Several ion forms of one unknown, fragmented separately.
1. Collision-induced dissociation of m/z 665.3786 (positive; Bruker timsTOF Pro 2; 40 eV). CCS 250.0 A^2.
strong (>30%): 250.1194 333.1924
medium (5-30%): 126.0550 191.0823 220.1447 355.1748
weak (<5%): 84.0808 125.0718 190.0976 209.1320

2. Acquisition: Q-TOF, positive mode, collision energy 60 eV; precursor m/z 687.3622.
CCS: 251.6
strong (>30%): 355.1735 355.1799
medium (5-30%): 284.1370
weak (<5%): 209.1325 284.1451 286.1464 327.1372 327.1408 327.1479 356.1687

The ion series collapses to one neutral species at 332.1857 from 665.3786 as [2M+H]+; 332.1865 from 687.3622 as [2M+Na]+.
1. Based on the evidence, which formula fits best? C17H24N4O3
2. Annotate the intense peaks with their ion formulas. from the [2M+H]+ precursor, 333.1924 C17H25N4O3+; 220.1447 C12H18N3O+; 191.0823 C10H11N2O2+; 126.0550 C6H8NO2+; 84.0808 C5H10N+
3. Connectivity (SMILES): CC(=O)N1CC(C(=O)N2CCCCC2c2nnc(C3CCC3)o2)C1
